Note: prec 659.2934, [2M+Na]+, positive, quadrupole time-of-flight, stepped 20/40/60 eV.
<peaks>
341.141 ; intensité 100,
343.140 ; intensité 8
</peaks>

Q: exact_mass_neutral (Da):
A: 318.1514
Q: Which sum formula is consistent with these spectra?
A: C16H22N4OS
